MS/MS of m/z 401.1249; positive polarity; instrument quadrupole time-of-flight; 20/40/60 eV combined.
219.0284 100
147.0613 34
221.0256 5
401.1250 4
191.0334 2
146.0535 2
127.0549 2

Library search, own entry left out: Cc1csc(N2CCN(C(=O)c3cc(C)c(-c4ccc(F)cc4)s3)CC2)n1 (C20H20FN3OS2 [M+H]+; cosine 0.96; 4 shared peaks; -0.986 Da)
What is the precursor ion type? [M+H]+
Exact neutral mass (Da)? 400.1169
Determine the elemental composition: C20H18F2N4OS
Which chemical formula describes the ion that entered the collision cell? C20H19F2N4OS+
Give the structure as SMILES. Cc1cc(C(=O)N2CCN(c3ncc(F)cn3)CC2)sc1-c1ccc(F)cc1
